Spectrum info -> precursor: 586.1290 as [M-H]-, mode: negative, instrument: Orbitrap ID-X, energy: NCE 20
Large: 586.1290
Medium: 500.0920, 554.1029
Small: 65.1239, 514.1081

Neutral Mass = 587.1379
Precursor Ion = C32H26Cl2N3O4-
Fragments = 554.1029 C31H22Cl2N3O3-, 500.0920 C28H20Cl2N3O2-
Neutral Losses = CH4O (methanol) to 554.1029
Formula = C32H27Cl2N3O4
Rdbe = 20
Class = Organoheterocyclic compounds > Azoles > Pyrazoles
Groups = carboxylic acid, amide, methoxy, benzene ring, pyrazole, aryl chloride
Smiles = COc1ccc2cc(-c3cc(-c4cc(Cl)cc(Cl)c4)nn3C(C)c3ccc(C(=O)NCCC(=O)O)cc3)ccc2c1
